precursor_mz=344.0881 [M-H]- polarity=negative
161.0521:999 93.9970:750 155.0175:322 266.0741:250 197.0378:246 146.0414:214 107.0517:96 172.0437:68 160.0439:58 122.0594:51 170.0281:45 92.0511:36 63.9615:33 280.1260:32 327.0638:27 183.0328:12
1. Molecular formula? C17H16FN3O2S
2. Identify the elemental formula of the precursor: C17H15FN3O2S-
3. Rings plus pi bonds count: 11
4. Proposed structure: n1ccc(NCc2cccc(S(=O)(=O)NC)c2)c2cccc(F)c12
5. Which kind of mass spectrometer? Bruker timsTOF Pro 2
6. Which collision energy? 40 eV
7. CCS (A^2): 185.4
